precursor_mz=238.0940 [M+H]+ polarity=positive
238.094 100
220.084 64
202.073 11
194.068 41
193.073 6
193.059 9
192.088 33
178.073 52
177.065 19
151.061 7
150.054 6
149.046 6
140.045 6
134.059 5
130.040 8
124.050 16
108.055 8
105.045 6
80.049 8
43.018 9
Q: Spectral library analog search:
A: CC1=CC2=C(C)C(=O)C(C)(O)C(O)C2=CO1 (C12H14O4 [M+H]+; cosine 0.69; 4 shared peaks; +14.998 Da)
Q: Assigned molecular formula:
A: C9H11N5O3
Q: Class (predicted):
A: Organoheterocyclic compounds > Pteridines and derivatives > Pterins and derivatives
Q: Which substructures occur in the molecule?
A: alcohol; pyrimidine
Q: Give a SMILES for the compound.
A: CC(O)C(O)c1cnc2[nH]c(N)nc(=O)c2n1
Q: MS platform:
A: Orbitrap ID-X
Q: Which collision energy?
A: NCE 20/30/60 merged
